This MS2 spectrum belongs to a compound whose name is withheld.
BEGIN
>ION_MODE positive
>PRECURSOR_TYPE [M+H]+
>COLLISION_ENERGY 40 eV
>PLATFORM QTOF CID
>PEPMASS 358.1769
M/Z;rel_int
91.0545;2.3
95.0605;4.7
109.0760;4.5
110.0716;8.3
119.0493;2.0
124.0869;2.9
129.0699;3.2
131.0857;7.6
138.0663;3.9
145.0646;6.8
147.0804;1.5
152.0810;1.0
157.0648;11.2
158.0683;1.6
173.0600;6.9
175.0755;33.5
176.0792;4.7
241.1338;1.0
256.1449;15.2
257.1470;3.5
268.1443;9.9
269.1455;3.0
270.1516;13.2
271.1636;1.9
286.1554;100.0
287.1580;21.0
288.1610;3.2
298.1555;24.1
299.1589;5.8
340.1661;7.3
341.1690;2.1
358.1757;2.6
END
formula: C19H23N3O4
smiles: Cc1nn(CCC(=O)O)c(C)c1NC(=O)c1cccc(C2CCOC2)c1
name: 3-{3,5-dimethyl-4-[3-(oxolan-3-yl)benzamido]-1H-pyrazol-1-yl}propanoic acid
